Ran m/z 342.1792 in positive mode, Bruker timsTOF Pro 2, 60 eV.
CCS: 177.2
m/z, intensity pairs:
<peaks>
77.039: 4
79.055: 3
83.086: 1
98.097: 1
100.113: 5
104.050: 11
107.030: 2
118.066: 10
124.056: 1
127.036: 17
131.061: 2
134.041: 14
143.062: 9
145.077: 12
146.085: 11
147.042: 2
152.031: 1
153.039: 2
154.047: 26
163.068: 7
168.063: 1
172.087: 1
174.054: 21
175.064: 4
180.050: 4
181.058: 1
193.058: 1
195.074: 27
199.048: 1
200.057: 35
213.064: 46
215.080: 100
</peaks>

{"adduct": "[M+H]+", "formula": "C17H22F3N3O", "groups": "amide; pyrrolidine; pyrimidine; trifluoromethyl", "smiles": "Cc1nc2c(c(C(F)(F)F)n1)CC(C(=O)N1C(C)CCC1C)CC2"}
